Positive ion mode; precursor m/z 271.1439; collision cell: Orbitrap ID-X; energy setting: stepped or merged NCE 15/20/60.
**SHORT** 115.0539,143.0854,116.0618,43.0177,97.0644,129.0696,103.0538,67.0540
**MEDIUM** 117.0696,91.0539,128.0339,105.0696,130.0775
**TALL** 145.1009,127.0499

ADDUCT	[M+H]+
PRECURSOR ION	C16H19N2O2+
FORMULA	C16H18N2O2
SMILES	Cc1cc(C(=O)NC2(C)CCCc3ccccc32)no1
